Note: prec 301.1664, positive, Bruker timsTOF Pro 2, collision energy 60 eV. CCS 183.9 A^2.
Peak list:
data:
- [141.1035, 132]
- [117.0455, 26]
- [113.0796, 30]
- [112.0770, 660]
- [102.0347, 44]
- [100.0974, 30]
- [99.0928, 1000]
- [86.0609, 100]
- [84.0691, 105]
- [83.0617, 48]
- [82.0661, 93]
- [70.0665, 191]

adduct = [M+H]+
formula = C16H20N4O2
smiles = CC(=O)N1CCN(CCC(=O)Nc2ccc(C#N)cc2)CC1
